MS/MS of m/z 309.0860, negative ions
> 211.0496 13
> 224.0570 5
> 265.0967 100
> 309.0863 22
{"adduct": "[M-H]-", "neutral_mass": "310.0929", "candidate_formulas": "C11H19ClN2O6 (+0.4 ppm), C15H13F3N2O2 (+1.2 ppm), C13H10N8O2 (+2.0 ppm); 60 CHNOPSFCl formulas within 10 ppm", "formula": "C15H13F3N2O2", "smiles": "O=C(O)C1CCN(c2ccnc3cc(C(F)(F)F)ccc23)C1", "instrument": "Bruker timsTOF Pro 2", "collision_energy": "20/40/60 eV combined", "ccs": "172.0"}
